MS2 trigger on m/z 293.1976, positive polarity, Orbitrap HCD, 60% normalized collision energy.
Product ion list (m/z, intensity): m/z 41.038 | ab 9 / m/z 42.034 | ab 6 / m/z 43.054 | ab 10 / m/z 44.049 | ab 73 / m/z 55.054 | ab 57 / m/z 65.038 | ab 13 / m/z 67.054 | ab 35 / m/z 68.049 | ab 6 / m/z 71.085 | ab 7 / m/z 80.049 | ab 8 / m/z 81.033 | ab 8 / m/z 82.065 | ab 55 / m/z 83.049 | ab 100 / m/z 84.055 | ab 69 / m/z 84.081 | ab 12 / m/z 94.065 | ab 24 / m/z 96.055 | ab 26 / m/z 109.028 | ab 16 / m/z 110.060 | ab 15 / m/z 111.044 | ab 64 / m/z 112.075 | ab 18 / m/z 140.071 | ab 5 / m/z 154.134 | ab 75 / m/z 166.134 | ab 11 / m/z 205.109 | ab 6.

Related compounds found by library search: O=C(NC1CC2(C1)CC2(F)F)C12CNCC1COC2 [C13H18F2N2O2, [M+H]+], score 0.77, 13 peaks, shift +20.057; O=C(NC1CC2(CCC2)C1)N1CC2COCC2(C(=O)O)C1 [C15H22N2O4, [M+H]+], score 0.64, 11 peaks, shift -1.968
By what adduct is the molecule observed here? [M+H]+
Candidate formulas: C8H24N10S (-1.0 ppm), C15H24N4O2 (+1.4 ppm), C12H25FN4O3 (-2.6 ppm), C15H32OS2 (+3.0 ppm), C14H29ClN2O2 (-4.9 ppm); 7 CHNOPSFCl formulas within 5 ppm
Based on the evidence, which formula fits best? C15H24N4O2
Major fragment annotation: 154.134 C8H16N3+; 111.044 C6H7O2+; 84.055 C3H6N3+; 83.049 C5H7O+; 44.049 C2H6N+
Annotated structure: CC(C)CCn1ccc(NC(=O)C23CNCC2COC3)n1
